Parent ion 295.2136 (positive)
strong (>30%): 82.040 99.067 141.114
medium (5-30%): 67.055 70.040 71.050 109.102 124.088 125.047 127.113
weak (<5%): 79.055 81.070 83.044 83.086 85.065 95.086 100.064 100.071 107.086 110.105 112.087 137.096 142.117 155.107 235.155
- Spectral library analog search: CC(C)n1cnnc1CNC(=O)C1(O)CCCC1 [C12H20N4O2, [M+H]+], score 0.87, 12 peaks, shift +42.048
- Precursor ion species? [M+H]+
- Write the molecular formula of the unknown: C15H26N4O2
- SMILES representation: CC(C)C1OCCCC1C(=O)NCc1nncn1C(C)C
- MS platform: Bruker timsTOF Pro 2
- Which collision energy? 40 eV
- Collision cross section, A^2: 173.1
